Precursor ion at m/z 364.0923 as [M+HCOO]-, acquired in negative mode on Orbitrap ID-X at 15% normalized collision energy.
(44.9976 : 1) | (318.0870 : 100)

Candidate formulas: C18H16ClF2N (+0.5 ppm), C13H13F4N3O2 (-0.9 ppm), C7H19Cl2N7O3 (+4.6 ppm); 35 CHNOPSFCl formulas within 5 ppm
Suggest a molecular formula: C13H13F4N3O2
What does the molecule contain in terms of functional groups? amide, urea, benzene ring, trifluoromethyl, aryl fluoride
Proposed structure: O=C(CN1CCN(c2ccc(F)cc2)C1=O)NCC(F)(F)F
